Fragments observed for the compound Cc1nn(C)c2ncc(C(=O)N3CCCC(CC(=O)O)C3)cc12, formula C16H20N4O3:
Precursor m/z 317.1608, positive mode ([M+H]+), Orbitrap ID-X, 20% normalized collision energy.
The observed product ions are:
BIG PEAKS at m/z 174.0663; 317.1609.
MID-SIZE PEAKS at m/z 126.0913; 176.0821.
